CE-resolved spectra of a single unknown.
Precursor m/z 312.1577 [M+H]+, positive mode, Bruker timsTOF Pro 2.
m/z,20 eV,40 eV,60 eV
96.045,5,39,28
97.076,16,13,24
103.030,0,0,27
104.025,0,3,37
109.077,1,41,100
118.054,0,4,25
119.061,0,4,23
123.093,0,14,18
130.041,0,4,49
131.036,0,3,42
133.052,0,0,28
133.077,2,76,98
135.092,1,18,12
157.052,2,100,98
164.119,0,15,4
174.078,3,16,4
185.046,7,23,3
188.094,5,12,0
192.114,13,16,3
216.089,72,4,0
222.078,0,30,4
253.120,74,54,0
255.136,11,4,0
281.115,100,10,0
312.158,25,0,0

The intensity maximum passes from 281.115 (C14H13N6O+) at low energy to 109.077 (C6H9N2+) at high energy.
Q: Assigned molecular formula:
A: C15H17N7O
Q: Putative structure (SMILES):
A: Cc1c(C2C(Nc3cnc(C#N)cn3)CC(=O)N2C)cnn1C
